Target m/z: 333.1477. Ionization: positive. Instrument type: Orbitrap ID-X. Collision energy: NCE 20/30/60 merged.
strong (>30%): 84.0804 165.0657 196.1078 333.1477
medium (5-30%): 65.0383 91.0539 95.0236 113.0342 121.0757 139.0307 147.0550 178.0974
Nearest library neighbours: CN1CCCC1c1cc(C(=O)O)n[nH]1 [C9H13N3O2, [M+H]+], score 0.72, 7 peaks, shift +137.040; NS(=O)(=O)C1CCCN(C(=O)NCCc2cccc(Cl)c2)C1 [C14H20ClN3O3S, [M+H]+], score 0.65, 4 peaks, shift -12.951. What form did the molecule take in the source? [M+H]+. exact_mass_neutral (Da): 332.1404. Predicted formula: C17H21ClN4O. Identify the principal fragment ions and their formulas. 178.0974 C9H12N3O+, 91.0539 C7H7+, 84.0804 C5H10N+. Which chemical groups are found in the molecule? amide; tertiary amine; benzene ring; pyrrolidine; pyrazole; aryl chloride. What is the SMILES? CN1CCCC1c1cc(C(=O)NCCc2ccc(Cl)cc2)n[nH]1.
